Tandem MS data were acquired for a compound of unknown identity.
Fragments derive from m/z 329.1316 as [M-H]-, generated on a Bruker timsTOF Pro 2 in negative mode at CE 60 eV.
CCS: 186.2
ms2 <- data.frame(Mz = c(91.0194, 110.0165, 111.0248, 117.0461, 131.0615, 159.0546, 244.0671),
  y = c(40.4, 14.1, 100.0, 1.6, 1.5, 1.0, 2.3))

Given [M-H]-, one obtains M = 329.1316 + 1.0073 = 330.1389 Da.
Taking C18H19FN2O3 from the 60 candidates at 10 ppm (+2.7 ppm error, RDBE 10).
Given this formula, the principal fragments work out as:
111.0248 C6H4FO-, loss of C12H14N2O2
91.0194 C6H3O-, loss of C12H15FN2O2
For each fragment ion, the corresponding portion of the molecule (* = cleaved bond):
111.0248 *c1c(O)cccc1F
91.0194 *c1cccc(O)c1*
The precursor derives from 2-fluoro-6-hydroxy-N-{4-[(oxan-4-yl)amino]phenyl}benzamide (C18H19FN2O3), SMILES O=C(Nc1ccc(NC2CCOCC2)cc1)c1c(O)cccc1F.
